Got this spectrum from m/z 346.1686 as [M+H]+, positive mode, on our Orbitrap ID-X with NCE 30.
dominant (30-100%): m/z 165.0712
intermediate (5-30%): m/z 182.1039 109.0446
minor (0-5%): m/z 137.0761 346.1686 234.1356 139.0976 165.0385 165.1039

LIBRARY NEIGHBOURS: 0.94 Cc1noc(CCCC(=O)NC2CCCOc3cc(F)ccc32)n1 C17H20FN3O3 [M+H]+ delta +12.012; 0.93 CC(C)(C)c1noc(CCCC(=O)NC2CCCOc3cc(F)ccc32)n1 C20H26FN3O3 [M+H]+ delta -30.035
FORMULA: C17H20FN5O2
RDBE: 10
SMILES: Cc1nc2n(n1)CCN(C(=O)NC1CCCOc3cc(F)ccc31)C2
